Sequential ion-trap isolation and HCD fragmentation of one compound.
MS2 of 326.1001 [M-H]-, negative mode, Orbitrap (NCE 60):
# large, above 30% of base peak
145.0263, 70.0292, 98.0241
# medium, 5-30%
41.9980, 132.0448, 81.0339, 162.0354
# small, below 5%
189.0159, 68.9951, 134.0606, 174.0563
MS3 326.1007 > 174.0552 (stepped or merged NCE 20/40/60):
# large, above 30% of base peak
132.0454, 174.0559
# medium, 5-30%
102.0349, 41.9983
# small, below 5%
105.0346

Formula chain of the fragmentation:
C16H15F3NO3- -(C6H7F3O)-> C10H8NO2-
State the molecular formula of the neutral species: C16H16F3NO3. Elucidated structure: O=C(NCC(C)(O)Cc1ccco1)c1ccccc1C(F)(F)F.
